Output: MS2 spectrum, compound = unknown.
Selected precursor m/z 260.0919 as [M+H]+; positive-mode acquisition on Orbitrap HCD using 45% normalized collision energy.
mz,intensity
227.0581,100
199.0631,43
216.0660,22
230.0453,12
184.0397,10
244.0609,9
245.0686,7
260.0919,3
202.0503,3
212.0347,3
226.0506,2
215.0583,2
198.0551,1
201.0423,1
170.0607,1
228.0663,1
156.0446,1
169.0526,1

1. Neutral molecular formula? C14H13NO4
2. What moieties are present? methoxy; benzene ring; pyridine; furan
3. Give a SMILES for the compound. COc1ccc2c(OC)c3ccoc3nc2c1OC
4. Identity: Skimmianine
